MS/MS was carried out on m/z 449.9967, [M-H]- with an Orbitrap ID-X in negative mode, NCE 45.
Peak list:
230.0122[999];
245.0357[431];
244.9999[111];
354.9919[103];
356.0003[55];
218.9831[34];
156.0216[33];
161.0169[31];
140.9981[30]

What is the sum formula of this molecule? C16H13ClF3N3O3S2. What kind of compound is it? Benzene and substituted derivatives / Sulfanilides. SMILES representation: COc1ccc(Cl)cc1NS(=O)(=O)c1cc(-c2cc(C(F)(F)F)[nH]n2)sc1C.
